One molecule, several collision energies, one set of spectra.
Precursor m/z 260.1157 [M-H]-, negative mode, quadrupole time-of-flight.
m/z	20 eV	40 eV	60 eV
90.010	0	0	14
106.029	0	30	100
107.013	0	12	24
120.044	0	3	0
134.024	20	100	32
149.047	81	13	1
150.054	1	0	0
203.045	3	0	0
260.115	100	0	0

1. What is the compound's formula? C12H15N5O2
2. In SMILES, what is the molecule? Cn1cnc2c(C(=O)NC3CC3(C)C)n[nH]c2c1=O
